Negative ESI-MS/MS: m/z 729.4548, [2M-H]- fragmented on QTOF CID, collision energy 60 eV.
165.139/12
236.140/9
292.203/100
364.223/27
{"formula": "C19H31N3O4", "smiles": "CC(C)c1cc(C(=O)N(CCC(=O)O)C2CCOCC2)nn1C(C)(C)C"}
